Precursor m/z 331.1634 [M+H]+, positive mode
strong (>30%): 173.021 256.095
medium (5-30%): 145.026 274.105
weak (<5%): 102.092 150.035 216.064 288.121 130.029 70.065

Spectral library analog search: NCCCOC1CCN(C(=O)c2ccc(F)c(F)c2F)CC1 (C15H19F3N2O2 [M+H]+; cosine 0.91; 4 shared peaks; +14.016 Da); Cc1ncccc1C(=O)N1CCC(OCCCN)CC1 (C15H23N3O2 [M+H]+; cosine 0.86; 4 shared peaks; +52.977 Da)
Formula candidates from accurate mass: C9H21F3N8S (-0.2 ppm), C11H27FN4O2S2 (+0.5 ppm), C16H21F3N2O2 (+1.9 ppm); 46 CHNOPSFCl formulas within 10 ppm
State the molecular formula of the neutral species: C16H21F3N2O2
Precursor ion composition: C16H22F3N2O2+
Sum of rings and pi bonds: 6
SMILES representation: O(C)CCN1CCN(C(=O)c2ccccc2C(F)(F)F)CC1C
Which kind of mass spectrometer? Bruker timsTOF Pro 2
Which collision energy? 40 eV
CCS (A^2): 171.6
